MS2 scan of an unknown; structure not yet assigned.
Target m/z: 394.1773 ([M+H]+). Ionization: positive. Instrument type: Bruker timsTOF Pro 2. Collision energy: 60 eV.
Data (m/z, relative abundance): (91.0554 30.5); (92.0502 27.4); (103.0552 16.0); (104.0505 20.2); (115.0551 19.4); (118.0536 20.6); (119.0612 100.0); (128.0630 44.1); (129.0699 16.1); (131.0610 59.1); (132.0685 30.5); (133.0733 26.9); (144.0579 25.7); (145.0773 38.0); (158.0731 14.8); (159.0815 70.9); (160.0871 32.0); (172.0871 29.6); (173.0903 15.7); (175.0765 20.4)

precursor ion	C22H24N3O4+
diagnostic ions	91.0554 = benzyl/tropylium
formula	C22H23N3O4
smiles	CCc1ccc2c(CN3CCN(c4ccccc4[N+](=O)[O-])CC3)cc(=O)oc2c1
